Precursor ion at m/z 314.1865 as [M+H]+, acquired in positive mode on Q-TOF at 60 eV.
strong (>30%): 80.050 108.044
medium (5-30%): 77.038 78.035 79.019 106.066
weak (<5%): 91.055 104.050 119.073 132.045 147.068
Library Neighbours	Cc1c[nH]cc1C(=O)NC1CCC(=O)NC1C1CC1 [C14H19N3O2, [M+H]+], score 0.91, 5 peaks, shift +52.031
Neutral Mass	313.1790
Candidate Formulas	C18H23N3O2 (+0.6 ppm), C13H23F4N3O (+4.8 ppm), C11H20FN9O (+5.6 ppm), C14H29ClFNO3 (-8.9 ppm); 26 CHNOPSFCl formulas within 10 ppm
Formula	C18H23N3O2
Fragments	108.044 C6H6NO+; 106.066 C7H8N+; 91.055 C7H7+; 80.050 C5H6N+; 79.019 C5H3O+; 78.035 C5H4N+; 77.038 C6H5+
Smiles	COc1cc(C(C)NCc2ccc(OCC3CC3)nc2)ccn1
